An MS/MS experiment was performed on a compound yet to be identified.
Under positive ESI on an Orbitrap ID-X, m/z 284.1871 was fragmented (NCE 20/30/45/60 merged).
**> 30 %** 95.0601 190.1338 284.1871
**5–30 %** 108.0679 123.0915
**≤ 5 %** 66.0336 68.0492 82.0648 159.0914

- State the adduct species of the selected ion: [M+H]+
- What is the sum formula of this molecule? C16H21N5
- Annotated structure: Cc1[nH]ncc1CN(C)c1nc(C2CC2)nc2c1CCC2
